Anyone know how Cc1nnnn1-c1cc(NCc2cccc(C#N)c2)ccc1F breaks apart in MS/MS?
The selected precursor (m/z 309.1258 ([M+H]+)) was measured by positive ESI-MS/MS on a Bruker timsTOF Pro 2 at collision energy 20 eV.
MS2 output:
Product m/z    Abundance [%]  ion
============================================
116.050        18.9           C8H6N+
165.070        100.0
178.078        12.1
240.093        4.3
261.114        11.7
266.109        12.6
281.120        24.9
309.126        5.6            C16H14FN6+
